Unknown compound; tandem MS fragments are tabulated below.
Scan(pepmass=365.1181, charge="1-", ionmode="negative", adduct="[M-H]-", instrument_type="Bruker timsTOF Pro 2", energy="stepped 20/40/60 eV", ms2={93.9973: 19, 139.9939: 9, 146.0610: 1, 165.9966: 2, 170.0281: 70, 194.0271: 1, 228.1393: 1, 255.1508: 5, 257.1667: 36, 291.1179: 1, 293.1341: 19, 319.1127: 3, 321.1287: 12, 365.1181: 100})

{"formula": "C17H22N2O5S", "smiles": "O=C(O)C1CC2CCCCC2N1C(=O)c1ccc(S(=O)(=O)NC)cc1"}
